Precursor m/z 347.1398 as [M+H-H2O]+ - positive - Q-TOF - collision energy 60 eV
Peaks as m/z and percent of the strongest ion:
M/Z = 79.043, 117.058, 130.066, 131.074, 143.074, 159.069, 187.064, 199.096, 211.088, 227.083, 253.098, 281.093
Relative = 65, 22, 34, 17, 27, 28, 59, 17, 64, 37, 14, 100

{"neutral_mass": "364.1423", "precursor_ion": "C21H19N2O3+", "fragments": "281.093 C16H13N2O3+, 227.083 C13H11N2O2+, 211.088 C13H11N2O+, 187.064 C11H9NO2+, 79.043 C5H5N+", "formula": "C21H20N2O4", "rdbe": "13", "groups": "carboxylic acid, amide, benzene ring, pyridine", "smiles": "c1c(NC(=O)C2C3C=CC(C3)C2C(=O)O)ccc(Oc2cccnc2)c1C"}
